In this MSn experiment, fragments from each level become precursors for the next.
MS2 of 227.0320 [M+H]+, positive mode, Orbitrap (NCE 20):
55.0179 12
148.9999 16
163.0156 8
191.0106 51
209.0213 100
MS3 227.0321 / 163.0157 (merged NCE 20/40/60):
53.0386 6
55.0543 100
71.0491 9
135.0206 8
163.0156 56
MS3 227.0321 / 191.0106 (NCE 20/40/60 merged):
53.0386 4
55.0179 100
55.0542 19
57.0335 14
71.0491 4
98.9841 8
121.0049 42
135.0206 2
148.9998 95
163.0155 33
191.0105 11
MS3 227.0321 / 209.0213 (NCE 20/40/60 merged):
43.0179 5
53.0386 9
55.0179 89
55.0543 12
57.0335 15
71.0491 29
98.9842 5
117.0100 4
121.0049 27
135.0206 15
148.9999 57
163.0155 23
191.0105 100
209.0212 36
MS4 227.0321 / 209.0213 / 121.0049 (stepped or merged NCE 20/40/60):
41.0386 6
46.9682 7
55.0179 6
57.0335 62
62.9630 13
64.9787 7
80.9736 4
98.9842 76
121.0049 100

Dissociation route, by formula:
C6H12O7P+, minus CH4O3 gives C5H8O4P+
C6H12O7P+, minus H4O2 gives C6H8O5P+
C6H12O7P+, minus H2O gives C6H10O6P+, minus C3H4O3 gives C3H6O3P+
formula	C6H11O7P
class	Carboxylic acids and derivatives / Dicarboxylic acids and derivatives
smiles	OC(=O)CCC(CP(=O)(O)O)C(=O)O
